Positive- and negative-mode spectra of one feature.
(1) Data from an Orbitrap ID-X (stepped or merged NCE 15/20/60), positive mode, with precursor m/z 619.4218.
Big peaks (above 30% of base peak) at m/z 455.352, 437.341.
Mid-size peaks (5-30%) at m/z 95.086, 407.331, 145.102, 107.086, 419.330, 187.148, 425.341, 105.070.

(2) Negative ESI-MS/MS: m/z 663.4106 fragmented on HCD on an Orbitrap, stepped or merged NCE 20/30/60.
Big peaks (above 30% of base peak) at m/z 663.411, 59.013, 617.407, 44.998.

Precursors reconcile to 618.4145 from 619.4218 as [M+H]+, 618.4124 from 663.4106 as [M+HCOO]-.
Formula: C36H58O8
Fragments: from the [M+H]+ precursor, 455.352 C30H47O3+; 437.341 C30H45O2+; 407.331 C29H43O+; 145.102 C11H13+; 95.086 C7H11+
Np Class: Terpenoids / Triterpenoids
Smiles: CC1OC(OC2CCC3(C)C(CCC4(C)C3C=CC35OCC6(CCC(C)(C)CC63)C(O)CC45C)C2(C)CO)C(O)C(O)C1O
